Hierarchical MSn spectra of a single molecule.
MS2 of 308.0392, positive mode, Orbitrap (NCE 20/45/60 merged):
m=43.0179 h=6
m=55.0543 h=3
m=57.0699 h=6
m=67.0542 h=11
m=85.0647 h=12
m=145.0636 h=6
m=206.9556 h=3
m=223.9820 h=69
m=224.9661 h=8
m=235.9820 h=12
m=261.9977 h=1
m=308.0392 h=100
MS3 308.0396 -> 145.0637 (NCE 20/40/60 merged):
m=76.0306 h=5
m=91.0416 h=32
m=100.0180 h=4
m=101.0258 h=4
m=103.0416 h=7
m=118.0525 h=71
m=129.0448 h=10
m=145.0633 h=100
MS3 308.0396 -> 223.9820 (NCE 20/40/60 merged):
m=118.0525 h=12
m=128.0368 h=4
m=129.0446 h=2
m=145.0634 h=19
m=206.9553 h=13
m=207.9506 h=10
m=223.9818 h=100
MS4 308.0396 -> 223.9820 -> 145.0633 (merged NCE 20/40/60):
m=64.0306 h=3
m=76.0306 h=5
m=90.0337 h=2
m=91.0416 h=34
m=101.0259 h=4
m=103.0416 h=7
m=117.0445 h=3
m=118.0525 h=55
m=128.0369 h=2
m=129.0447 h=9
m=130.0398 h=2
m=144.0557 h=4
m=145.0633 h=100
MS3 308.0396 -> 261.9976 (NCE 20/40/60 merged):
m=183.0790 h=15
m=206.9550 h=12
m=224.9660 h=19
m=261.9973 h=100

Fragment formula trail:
C13H15BrN3O+ -(C5H8BrO)-> C8H7N3+
C13H15BrN3O+ -(C5H8O)-> C8H7BrN3+ -(Br)-> C8H7N3+
C13H15BrN3O+ -(C2H6O)-> C11H9BrN3+
1. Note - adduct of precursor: [M+H]+
2. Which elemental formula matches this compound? C13H14BrN3O
3. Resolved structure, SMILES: Brc1ccc2nc(NCC3CCCO3)ncc2c1
